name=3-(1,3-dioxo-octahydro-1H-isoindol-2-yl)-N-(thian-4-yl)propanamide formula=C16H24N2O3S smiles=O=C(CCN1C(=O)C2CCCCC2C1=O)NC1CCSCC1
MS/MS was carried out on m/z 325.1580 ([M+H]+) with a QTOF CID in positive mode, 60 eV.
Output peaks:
> 81.0694,1000 = C6H9+
> 154.0864,724 = C8H12NO2+
> 95.0491,438 = C6H7O+
> 108.0807,400 = C7H10N+
> 95.0856,393 = C7H11+
> 166.0871,331 = C9H12NO2+
> 110.0963,270 = C7H12N+
> 101.0419,260 = C5H9S+
> 109.0646,242 = C7H9O+
> 79.0538,192 = C6H7+
> 93.0695,175 = C7H9+
> 67.0538,135 = C5H7+
> 152.1068,81 = C9H14NO+
> 138.0923,80 = C8H12NO+
> 136.0745,70 = C8H10NO+
> 98.0604,68 = C5H8NO+
